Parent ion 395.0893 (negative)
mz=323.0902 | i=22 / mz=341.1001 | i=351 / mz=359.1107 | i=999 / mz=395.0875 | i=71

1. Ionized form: [M+Cl]-
2. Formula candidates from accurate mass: C19H20O7 (-2.8 ppm), C11H22ClFN4O6 (-3.6 ppm), C10H22F2N6O2S2 (-4.1 ppm); 52 CHNOPSFCl formulas within 5 ppm
3. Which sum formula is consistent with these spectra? C19H20O7
4. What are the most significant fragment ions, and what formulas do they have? 359.1107 C19H19O7-; 341.1001 C19H17O6-
5. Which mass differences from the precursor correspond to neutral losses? ClH (hydrogen chloride) to 359.1107
6. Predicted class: Benzenoids > Tetralins
7. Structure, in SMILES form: CC1CC(=O)C2C(O)(C1)CC(O)C13OC21C(=O)c1cccc(O)c1C3O
8. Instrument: Orbitrap ID-X
9. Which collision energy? NCE 15
